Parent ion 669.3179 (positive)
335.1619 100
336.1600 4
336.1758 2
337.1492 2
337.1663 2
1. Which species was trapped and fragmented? [2M+H]+
2. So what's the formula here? C18H18N6O
3. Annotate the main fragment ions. 335.1619 C18H19N6O+
4. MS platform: Bruker timsTOF Pro 2
5. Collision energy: 20 eV
6. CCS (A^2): 244.7
